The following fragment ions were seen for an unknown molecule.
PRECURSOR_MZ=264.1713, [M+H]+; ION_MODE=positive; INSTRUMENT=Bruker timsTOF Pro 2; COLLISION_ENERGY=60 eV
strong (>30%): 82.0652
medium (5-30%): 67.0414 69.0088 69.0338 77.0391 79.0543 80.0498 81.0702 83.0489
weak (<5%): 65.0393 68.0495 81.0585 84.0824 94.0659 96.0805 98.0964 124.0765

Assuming [M+H]+, subtracting the adduct gives 264.1713 - 1.0073 = 263.1640 Da for the neutral.
10 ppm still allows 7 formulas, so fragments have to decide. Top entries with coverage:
C7H21N9S -0.1 ppm, 91%
C14H21N3O2 +2.5 ppm, 100%
C12H26NO3P -3.8 ppm, 82%
C7H18FN9O +8.3 ppm, 97%
Formula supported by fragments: C14H21N3O2, +2.5 ppm, RDBE 6.
Proposed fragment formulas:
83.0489 C5H7O+, loss of C9H15N3O
82.0652 C5H8N+, loss of C9H14N2O2
81.0702 C6H9+, loss of C8H13N3O2
80.0498 C5H6N+, loss of C9H16N2O2
79.0543 C6H7+, loss of C8H15N3O2
77.0391 C6H5+, loss of C8H17N3O2
69.0338 C4H5O+, loss of C10H17N3O
69.0088 C2HN2O+, loss of C12H21NO
67.0414 C4H5N+, loss of C10H17N2O2
Substructure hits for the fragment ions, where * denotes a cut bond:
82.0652 *C1CCN(*)CC1
80.0498 *C1CCN(*)CC1
69.0338 *C(=O)C1CC1
69.0088 *c1noc(*)n1
Assigned: 1-cyclopropanecarbonyl-4-[(3-ethyl-1,2,4-oxadiazol-5-yl)methyl]piperidine / C14H21N3O2 / CCc1noc(CC2CCN(C(=O)C3CC3)CC2)n1
